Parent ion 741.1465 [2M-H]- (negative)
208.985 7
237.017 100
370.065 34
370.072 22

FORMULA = C18H17N3O2S2
SMILES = Cc1cccc(NC(=O)Cc2nc3sc4c(c3c(=O)[nH]2)CCCS4)c1
INSTRUMENT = Bruker timsTOF Pro 2
COLLISION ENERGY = 40 eV
CCS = 263.8
